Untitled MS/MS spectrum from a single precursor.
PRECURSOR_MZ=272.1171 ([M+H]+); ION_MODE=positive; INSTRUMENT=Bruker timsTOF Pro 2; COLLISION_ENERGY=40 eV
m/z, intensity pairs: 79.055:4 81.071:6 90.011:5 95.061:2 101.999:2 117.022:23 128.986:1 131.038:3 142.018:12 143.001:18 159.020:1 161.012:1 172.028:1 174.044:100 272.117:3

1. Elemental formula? C12H18ClN3O2
2. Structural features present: alcohol; methoxy; aniline nitrogen; pyrimidine; aryl chloride
3. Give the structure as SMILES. COc1ncc(Cl)c(N(C)CC2(O)CCCC2)n1
